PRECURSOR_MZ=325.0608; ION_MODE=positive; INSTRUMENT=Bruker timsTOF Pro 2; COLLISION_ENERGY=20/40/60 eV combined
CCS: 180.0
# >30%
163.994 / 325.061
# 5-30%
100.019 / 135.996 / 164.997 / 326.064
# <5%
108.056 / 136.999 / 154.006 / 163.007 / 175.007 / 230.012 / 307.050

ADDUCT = [M+H]+
NEUTRAL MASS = 324.0526
CANDIDATE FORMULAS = C15H9ClN6O (+2.7 ppm), C15H17ClN2S2 (+4.2 ppm), C16H14ClFO4 (-9.1 ppm), C10H11F3N4O3S (+9.7 ppm); 100 CHNOPSFCl formulas within 10 ppm
FORMULA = C15H9ClN6O
FRAGMENTS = 307.050 C15H8ClN6+; 230.012 C11H5ClN3O+; 135.996 C7H3ClN+; 100.019 C7H2N+
NEUTRAL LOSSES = H2O (water) to 307.050
SMILES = N#Cc1ccc(C(=O)Nc2cnn(-c3ncccn3)c2)cc1Cl
